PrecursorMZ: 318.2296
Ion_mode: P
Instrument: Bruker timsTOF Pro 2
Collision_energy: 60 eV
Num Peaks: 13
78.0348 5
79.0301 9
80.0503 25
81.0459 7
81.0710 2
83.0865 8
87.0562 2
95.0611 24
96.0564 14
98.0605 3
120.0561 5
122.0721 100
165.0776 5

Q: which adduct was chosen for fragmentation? [M+H]+
Exact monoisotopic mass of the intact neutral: 317.2216
Any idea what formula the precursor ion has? C17H28N5O+
Annotate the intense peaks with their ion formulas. 165.0776 C7H9N4O+, 122.0721 C6H8N3+, 96.0564 C4H6N3+, 95.0611 C5H7N2+, 83.0865 C6H11+, 81.0459 C4H5N2+, 80.0503 C5H6N+, 79.0301 C4H3N2+
What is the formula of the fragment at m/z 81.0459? C4H5N2+
Neutral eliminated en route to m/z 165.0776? C10H19N
Top-ranked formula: C17H27N5O
Rings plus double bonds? 7
Functional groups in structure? aniline nitrogen; urea; pyrimidine
Write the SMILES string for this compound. n1cccnc1NCCNC(=O)N(CC1CC1)C1CCCCC1
